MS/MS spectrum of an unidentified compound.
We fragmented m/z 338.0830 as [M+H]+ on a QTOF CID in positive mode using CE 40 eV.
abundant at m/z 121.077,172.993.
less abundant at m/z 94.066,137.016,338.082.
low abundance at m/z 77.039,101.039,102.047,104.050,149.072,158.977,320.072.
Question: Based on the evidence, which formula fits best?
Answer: C16H17Cl2N3O
Question: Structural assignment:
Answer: O=C(NCCc1ccc(Cl)cc1Cl)C1CCCc2[nH]ncc21
